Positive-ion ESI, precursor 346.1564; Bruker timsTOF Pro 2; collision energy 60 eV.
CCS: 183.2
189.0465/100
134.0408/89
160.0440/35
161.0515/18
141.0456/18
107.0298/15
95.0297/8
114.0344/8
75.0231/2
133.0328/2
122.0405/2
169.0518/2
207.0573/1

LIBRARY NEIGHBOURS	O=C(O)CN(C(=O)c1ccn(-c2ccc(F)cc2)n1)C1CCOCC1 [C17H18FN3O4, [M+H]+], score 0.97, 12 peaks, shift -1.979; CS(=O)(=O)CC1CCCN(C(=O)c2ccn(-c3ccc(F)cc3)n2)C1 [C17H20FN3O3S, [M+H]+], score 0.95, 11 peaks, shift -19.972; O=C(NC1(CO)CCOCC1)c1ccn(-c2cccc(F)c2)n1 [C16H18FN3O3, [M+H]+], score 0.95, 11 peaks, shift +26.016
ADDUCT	[M+H]+
FORMULA	C18H20FN3O3
FRAGMENTS	189.0465 C10H6FN2O+; 161.0515 C9H6FN2+; 160.0440 C9H5FN2+; 95.0297 C6H4F+
SMILES	n1(-c2ccc(F)cc2)ccc(C(=O)N2CCCC(CC(=O)O)CC2)n1
